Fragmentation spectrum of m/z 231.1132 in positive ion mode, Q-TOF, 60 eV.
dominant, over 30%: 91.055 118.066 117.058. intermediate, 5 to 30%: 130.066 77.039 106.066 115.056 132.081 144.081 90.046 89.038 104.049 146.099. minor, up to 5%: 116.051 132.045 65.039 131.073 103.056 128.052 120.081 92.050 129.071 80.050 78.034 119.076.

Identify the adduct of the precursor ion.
[M+H-CH3OH]+
Anyone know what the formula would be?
C14H18N2O3
Structure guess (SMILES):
COC(=O)NCC(=O)N1CCCCc2ccccc21
